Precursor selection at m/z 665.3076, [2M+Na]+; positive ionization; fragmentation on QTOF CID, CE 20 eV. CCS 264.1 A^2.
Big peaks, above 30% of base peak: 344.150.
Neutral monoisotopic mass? 321.1590. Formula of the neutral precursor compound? C18H19N5O.
